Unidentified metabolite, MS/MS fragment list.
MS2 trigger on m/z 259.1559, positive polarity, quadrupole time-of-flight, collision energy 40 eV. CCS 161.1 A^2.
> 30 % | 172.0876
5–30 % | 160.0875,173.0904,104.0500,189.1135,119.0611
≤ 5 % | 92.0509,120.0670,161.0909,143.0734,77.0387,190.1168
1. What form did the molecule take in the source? [M+H]+
2. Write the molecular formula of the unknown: C14H18N4O
3. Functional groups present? amide; benzene ring
4. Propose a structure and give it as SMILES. CCCC(=O)NCCc1nc(-c2ccccc2)n[nH]1
